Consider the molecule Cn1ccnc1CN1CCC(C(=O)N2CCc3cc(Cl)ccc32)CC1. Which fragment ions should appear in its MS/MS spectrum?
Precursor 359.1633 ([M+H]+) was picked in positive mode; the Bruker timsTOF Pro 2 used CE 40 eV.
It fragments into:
**Dominant, over 30%** 277.111 [C15H18ClN2O+]; 95.062 [C5H7N2+]
**Intermediate, 5 to 30%** 96.082 [C6H10N+]; 126.092 [C7H12NO+]; 166.043 [C9H9ClN+]; 248.085 [C14H15ClNO+]; 234.069 [C13H13ClNO+]
**Minor, up to 5%** 98.098 [C6H12N+]; 124.077 [C7H10NO+]
CCS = 187.3
